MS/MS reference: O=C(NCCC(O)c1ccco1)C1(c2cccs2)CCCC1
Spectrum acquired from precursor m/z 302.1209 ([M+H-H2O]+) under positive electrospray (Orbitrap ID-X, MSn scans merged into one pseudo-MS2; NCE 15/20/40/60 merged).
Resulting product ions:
51.0229 24 C4H3+
62.0183 20
67.0541 19 C5H7+
77.0384 27 C6H5+
79.0540 47 C6H7+
95.0490 18 C6H7O+
97.0105 94 C5H5S+
107.0490 48 C7H7O+
151.0575 100 C9H11S+
208.0792 41 C11H14NOS+
302.1209 17 C17H20NO2S+
